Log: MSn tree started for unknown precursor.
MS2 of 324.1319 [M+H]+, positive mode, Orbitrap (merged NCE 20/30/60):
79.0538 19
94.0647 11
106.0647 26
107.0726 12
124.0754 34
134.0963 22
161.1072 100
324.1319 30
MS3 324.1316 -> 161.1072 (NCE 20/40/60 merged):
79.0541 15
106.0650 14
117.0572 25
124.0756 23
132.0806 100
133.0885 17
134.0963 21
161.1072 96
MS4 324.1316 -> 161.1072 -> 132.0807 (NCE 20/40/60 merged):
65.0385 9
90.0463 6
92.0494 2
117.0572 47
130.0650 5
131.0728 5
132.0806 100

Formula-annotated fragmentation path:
C16H17F3N3O+ -(C6H4F3NO)-> C10H13N2+ -(CH3N)-> C9H10N+
Q: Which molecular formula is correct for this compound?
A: C16H16F3N3O
Q: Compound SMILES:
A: Cc1cccc(CN2CC(Oc3ccnc(C(F)(F)F)c3)C2)n1
